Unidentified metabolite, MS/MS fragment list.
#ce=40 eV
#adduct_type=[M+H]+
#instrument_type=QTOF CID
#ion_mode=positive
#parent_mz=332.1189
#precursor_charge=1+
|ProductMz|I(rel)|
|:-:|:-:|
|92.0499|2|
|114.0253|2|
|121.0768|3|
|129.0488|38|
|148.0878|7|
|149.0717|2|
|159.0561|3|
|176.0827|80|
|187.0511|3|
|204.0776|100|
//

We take [M+H]+, so the intact neutral weighs 332.1189 - 1.0073 = 331.1116 Da.
Candidate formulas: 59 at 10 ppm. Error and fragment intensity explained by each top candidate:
C12H18FN5O3S +0.6 ppm, 100%
C15H17N5O2S +4.0 ppm, 100%
C17H15F2N3O2 -4.9 ppm, 100%
C10H18ClN9S +6.6 ppm, 100%
C10H15F2N9S -6.9 ppm, 100%
Both C15H17N5O2S and C17H15F2N3O2 annotate the same product ions, yet the formula is C15H17N5O2S (+4.0 ppm, RDBE 10).
Main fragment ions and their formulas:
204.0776 C10H10N3O2+, loss of C5H8N2S
187.0511 C10H7N2O2+, loss of C5H11N3S
176.0827 C9H10N3O+, loss of C6H8N2OS
148.0878 C8H10N3+, loss of C7H8N2O2S
129.0488 C5H9N2S+, loss of C10H9N3O2
Annotation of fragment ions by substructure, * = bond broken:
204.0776 *C(=O)Cc1c(C)nc2cc(=O)[nH]n2c1C
176.0827 *Cc1c(C)nc2cc(=O)[nH]n2c1C
129.0488 *Nc1nc(CC)cs1
Confirmed: CCc1csc(NC(=O)Cc2c(C)nc3cc(=O)[nH]n3c2C)n1 (C15H17N5O2S).
